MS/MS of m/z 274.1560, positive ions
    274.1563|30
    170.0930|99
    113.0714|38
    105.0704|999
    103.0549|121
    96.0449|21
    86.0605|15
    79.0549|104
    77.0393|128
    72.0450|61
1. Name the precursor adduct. [M+H]+
2. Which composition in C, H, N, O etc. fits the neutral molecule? C15H19N3O2
3. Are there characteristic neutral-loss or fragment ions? 77.0393 = phenyl
4. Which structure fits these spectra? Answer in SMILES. Cc1noc(C)c1NC(=O)N(C)C(C)c1ccccc1
5. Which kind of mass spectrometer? Bruker timsTOF Pro 2
6. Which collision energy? 20/40/60 eV combined
7. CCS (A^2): 160.6
